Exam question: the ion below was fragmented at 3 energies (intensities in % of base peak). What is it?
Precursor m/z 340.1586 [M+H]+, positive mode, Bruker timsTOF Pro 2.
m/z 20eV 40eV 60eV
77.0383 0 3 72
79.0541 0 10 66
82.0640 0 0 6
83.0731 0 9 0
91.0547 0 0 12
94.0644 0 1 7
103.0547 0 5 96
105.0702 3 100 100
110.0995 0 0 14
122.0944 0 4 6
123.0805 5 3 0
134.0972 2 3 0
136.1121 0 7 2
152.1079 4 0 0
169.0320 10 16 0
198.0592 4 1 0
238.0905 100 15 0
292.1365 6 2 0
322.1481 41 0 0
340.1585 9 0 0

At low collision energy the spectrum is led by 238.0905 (C12H16NO2S+); at high energy, 105.0702 (C8H9+) takes over.
1. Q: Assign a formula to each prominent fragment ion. 322.1481 C17H24NO3S+; 238.0905 C12H16NO2S+; 169.0320 C8H9O2S+; 105.0702 C8H9+; 103.0547 C8H7+; 91.0547 C7H7+; 79.0541 C6H7+; 77.0383 C6H5+
2. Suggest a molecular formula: C17H25NO4S
3. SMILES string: CCc1cccc(S(=O)(=O)N2CCCC2C2COCCC2O)c1
